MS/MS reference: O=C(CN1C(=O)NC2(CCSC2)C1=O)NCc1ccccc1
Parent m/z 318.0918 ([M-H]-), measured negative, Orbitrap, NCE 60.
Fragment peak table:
over 30%:
41.9983
5 to 30%:
85.0118	99.9863	122.0249	123.0202	139.0515	171.0236	189.0672
